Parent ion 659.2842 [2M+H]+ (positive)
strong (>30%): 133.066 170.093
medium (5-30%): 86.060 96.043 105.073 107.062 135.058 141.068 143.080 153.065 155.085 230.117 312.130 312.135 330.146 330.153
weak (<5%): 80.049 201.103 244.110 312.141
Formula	C17H19N3O4
Precursor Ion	C34H39N6O8+
Smiles	O=C(Cc1ccc2c(c1)COC2)NC1COCC1Oc1cn[nH]c1
Instrument	Bruker timsTOF Pro 2
Collision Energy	60 eV
Ccs	240.1
